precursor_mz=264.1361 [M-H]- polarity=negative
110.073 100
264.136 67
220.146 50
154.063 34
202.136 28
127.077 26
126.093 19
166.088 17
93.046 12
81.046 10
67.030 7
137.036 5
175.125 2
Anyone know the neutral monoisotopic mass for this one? 265.1426. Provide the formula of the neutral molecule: C13H19N3O3. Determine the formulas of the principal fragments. 220.146 C12H18N3O-; 154.063 C6H8N3O2-; 110.073 C5H8N3-. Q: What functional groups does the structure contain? carboxylic acid; amide; imidazole. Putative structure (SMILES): CC1(C)CC(C(=O)NC(Cc2cnc[nH]2)C(=O)O)C1. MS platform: Orbitrap ID-X. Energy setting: NCE 30%.
